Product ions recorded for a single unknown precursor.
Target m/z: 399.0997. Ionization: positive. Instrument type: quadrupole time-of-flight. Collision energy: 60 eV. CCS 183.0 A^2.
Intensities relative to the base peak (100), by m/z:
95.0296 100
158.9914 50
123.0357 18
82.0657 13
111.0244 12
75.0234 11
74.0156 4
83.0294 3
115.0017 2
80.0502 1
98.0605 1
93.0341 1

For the [M+H]+ case the neutral comes to 399.0997 - 1.0073 = 398.0924 Da.
214 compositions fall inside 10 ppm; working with C18H17F3N2O3S (+3.1 ppm; RDBE 10).
Main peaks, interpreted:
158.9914 C6H4FO2S+, loss of C12H14F2N2O
95.0296 C6H4F+, loss of C12H14F2N2O3S
82.0657 C5H8N+, loss of C13H10F3NO3S
75.0234 C6H3+, loss of C12H15F3N2O3S
74.0156 C6H2+, loss of C12H16F3N2O3S
Pieces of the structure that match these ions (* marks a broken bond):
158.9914 *S(=O)(=O)c1ccccc1F
95.0296 *c1ccccc1F
82.0657 *C1CCN(*)CC1
75.0234 *c1ccccc1*
Compound: O=C(Nc1cccc(F)c1F)C1CCN(S(=O)(=O)c2ccccc2F)CC1; Formula: C18H17F3N2O3S
